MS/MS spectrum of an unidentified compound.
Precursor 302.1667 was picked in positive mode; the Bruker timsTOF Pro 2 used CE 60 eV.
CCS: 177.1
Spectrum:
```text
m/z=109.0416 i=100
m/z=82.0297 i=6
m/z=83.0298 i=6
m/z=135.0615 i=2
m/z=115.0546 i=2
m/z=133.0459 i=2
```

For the [M+H]+ case the neutral comes to 302.1667 - 1.0073 = 301.1594 Da.
Elemental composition C17H20FN3O (+1.3 ppm, RDBE 9), picked from 21 formulas within 10 ppm.
How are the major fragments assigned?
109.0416 C5H5N2O+, loss of C12H16FN
82.0297 C4H4NO+, loss of C13H17FN2
Which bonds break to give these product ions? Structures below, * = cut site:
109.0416 *C(=O)c1cn[nH]c1C
The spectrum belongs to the C17H20FN3O compound Cc1[nH]ncc1C(=O)N1CCC(Cc2ccc(F)cc2)CC1.
